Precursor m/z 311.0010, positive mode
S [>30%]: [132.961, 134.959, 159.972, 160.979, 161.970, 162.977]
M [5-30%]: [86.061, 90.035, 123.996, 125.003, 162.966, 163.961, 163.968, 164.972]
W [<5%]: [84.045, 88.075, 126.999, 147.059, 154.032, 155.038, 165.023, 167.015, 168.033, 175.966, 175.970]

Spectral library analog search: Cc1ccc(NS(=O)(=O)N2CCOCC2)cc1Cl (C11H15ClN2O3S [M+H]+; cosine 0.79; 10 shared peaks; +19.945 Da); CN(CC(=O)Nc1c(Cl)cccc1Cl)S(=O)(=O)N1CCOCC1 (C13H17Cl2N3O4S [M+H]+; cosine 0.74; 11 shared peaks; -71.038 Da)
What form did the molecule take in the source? [M+H]+
Deduce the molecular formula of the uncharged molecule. C10H12Cl2N2O3S
Fragment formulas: 159.972 C6H4Cl2N+; 90.035 C6H4N+; 86.061 C4H8NO+
Top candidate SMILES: Clc1ccc(NS(=O)(=O)N2CCOCC2)cc1Cl
Known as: N-(3,4-dichlorophenyl)morpholine-4-sulfonamide
Instrument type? Bruker timsTOF Pro 2
Which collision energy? 40 eV
Collision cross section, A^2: 162.7
